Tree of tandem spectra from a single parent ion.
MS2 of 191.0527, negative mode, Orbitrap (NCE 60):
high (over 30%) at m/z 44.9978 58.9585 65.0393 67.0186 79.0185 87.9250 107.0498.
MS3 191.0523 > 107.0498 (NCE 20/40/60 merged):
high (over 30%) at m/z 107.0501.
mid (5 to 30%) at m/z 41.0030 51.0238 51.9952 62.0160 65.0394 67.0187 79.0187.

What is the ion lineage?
C8H9F2O3- -(CH2F2O2)-> C7H7O-
adduct: [M-H]-
formula: C8H10F2O3
smiles: CC1(C(=O)O)CCOC12CC2(F)F
